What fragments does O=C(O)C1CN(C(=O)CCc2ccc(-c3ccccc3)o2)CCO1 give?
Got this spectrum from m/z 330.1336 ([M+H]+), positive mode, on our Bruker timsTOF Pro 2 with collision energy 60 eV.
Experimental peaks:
msms = [(157.065, 85), (128.062, 100), (127.055, 32), (115.055, 3), (105.034, 22), (91.055, 2), (86.061, 19), (79.018, 3), (77.039, 16)]
